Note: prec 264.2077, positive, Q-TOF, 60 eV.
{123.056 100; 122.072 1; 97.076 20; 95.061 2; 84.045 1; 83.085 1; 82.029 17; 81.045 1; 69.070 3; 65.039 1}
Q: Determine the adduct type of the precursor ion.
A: [M+H]+
Q: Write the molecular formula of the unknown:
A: C15H25N3O
Q: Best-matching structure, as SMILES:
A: CCC(NC(=O)c1cnn(C)c1C)C1CCCCC1
